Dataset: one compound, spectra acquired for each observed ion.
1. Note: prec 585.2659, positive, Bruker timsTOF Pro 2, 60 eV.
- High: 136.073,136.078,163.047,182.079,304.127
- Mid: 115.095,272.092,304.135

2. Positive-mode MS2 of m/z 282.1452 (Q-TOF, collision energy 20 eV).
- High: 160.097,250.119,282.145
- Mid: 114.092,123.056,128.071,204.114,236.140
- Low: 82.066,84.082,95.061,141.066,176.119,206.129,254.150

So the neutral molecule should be 281.1383 from 585.2659 as [2M+Na]+, 281.1379 from 282.1452 as [M+H]+.
1. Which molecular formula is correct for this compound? C13H19N3O4
2. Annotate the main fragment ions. from the [M+H]+ precursor, 250.119 C12H16N3O3+; 204.114 C11H14N3O+; 160.097 C7H14NO3+; 123.056 C6H7N2O+; 114.092 C6H12NO+
3. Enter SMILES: COCC1(C(=O)O)CCCN1C(=O)Cc1ccnn1C
